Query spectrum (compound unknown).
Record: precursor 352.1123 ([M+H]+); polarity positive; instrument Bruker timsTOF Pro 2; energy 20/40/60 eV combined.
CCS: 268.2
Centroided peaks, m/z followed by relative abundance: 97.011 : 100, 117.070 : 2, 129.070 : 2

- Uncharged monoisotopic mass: 351.1041
- Molecular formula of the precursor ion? C19H18N3O2S+
- Product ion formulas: 97.011 C5H5S+
- Proposed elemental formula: C19H17N3O2S
- SMILES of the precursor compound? O=C(c1ccc(=O)[nH]n1)N(Cc1cccs1)C1Cc2ccccc2C1
- What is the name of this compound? N-(2,3-dihydro-1H-inden-2-yl)-6-oxo-N-[(thiophen-2-yl)methyl]-1,6-dihydropyridazine-3-carboxamide
